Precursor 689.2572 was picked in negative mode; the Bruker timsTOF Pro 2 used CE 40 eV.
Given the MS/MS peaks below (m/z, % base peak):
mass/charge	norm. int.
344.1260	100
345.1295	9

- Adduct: [2M-H]-
- what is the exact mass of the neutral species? 345.1325
- Formula: C17H19N3O5
